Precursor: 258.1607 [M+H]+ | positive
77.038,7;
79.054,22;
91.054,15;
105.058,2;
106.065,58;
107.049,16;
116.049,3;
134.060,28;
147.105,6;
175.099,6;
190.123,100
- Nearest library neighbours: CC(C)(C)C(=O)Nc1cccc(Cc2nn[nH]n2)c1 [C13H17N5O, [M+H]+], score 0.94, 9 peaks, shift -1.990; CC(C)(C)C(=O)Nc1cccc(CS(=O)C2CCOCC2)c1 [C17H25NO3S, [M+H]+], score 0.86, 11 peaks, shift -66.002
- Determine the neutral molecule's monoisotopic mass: 257.1528
- Formulas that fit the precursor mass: C12H20FN3O2 (-2.1 ppm), C15H19N3O (+2.4 ppm), C9H21F2N3O3 (-6.5 ppm), C10H19F4N3 (+7.4 ppm); 8 CHNOPSFCl formulas within 10 ppm
- Elemental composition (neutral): C15H19N3O
- Anything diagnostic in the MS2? 91.054 = benzyl/tropylium, 77.038 = phenyl
- What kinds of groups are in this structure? amide, benzene ring, pyrazole
- 2D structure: c1cnn(Cc2cccc(NC(=O)C(C)(C)C)c2)c1
- Instrument: Bruker timsTOF Pro 2
- Energy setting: 40 eV
- CCS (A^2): 159.8
